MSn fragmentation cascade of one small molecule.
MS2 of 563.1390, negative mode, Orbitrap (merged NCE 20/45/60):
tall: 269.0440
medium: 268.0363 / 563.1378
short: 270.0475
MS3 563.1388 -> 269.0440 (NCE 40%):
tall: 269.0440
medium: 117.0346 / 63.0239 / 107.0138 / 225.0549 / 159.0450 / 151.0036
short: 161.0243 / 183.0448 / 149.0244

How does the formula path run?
C26H27O14- -(C11H18O9)-> C15H9O5-
Adduct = [M-H]-
Formula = C26H28O14
Np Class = Shikimates and Phenylpropanoids > Flavonoids > Flavones
Smiles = Oc1cc(OC2OC(CO)C(O)C(O)C2OC2OCC(O)(CO)C2O)cc2oc(-c3ccc(O)cc3)cc(=O)c12
Name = apiin
Reported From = Petroselinum crispum, Linum salsoloides, Limonium axillare, among others
